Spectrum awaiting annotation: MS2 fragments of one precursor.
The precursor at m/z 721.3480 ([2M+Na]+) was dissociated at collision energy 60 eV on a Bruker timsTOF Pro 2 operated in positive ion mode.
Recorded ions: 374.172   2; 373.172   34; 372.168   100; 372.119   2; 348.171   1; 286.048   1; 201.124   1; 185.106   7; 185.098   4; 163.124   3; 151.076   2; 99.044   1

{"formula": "C21H23N3O2", "smiles": "n1c(C)cccc1C1CCCN1C(=O)Cc1c[nH]c2ccc(OC)cc12", "name": "2-(5-methoxy-1H-indol-3-yl)-1-[2-(6-methylpyridin-2-yl)pyrrolidin-1-yl]ethan-1-one"}
